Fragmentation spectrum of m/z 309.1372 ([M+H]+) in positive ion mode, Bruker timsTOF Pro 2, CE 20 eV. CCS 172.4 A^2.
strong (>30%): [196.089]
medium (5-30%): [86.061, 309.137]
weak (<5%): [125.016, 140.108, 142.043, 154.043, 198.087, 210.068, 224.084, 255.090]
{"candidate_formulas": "C11H18F2N4O4 (+1.0 ppm), C16H21ClN2O2 (+2.5 ppm), C9H15F3N8O (-7.0 ppm); 35 CHNOPSFCl formulas within 10 ppm", "formula": "C16H21ClN2O2", "precursor_ion": "C16H22ClN2O2+", "fragments": "196.089 C11H15ClN+; 142.043 C7H9ClN+; 140.108 C8H14NO+; 125.016 C7H6Cl+; 86.061 C4H8NO+", "smiles": "O=C(C1CC(O)CN1)N(Cc1ccccc1Cl)CC1CC1"}
